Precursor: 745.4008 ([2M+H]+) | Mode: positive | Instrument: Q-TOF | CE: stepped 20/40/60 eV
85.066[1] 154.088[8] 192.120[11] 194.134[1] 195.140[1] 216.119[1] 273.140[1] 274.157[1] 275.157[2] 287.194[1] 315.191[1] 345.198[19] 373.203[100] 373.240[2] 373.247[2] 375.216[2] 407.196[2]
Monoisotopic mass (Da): 372.1962. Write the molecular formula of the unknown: C20H25FN4O2. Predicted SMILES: CC1(Cn2cc(C(=O)N3CCC(Cc4ccc(F)cc4)CC3)nn2)COC1.
